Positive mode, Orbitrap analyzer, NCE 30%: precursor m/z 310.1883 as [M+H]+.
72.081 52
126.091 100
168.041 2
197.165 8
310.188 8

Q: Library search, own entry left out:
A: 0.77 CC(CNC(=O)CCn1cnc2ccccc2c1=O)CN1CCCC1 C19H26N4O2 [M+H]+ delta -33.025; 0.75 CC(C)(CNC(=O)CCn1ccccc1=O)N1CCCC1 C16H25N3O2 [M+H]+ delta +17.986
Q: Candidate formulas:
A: C11H24FN5O4 (-0.7 ppm), C12H28N3O4P (-2.3 ppm), C13H28ClN3O3 (-2.9 ppm), C14H23N5O3 (+3.0 ppm); 6 CHNOPSFCl formulas within 5 ppm
Q: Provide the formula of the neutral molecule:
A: C14H23N5O3
Q: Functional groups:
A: amide; tertiary amine; nitro; pyrrolidine; pyrazole
Q: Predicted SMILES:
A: c1([N+](=O)[O-])cnn(CCC(=O)NCC(C)(C)N2CCCC2)c1
